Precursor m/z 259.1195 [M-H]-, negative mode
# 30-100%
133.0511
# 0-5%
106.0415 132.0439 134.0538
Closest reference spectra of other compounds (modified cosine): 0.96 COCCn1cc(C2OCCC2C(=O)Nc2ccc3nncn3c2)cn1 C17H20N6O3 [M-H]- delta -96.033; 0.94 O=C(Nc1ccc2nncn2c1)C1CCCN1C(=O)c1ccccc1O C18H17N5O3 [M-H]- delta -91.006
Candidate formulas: C10H20ClF3N2 (+0.3 ppm), C8H17ClN8 (+1.2 ppm), C13H16N4O2 (-2.1 ppm), C10H17FN4O3 (-6.5 ppm); 13 CHNOPSFCl formulas within 10 ppm
Which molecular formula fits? C13H16N4O2
Elemental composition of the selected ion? C13H15N4O2-
Exercise: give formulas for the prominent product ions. 133.0511 C6H5N4-
Hydrogen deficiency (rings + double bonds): 8
Predicted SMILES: CC(O)(C(=O)Nc1ccc2nncn2c1)C1CCC1
Which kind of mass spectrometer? Bruker timsTOF Pro 2
CE: 40 eV
CCS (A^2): 161.7
